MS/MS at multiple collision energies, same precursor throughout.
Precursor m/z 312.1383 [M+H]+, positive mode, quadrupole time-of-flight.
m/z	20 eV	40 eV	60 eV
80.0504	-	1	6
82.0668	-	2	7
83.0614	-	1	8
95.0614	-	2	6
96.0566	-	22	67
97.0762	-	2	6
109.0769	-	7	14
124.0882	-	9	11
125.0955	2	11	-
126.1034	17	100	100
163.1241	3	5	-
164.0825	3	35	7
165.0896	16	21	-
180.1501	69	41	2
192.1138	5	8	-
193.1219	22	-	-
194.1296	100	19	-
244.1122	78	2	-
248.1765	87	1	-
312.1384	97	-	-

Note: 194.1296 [C10H16N3O+] is the top peak at low CE, replaced by 126.1034 [C6H12N3+] once the energy is high.
Q: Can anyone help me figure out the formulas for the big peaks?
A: 244.1122 C10H18N3O2S+, 194.1296 C10H16N3O+, 164.0825 C8H10N3O+, 126.1034 C6H12N3+, 124.0882 C6H10N3+, 109.0769 C6H9N2+
Q: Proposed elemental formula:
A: C14H21N3O3S
Q: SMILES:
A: C=CCCS(=O)(=O)N1CCCC(c2noc(C3CC3)n2)C1
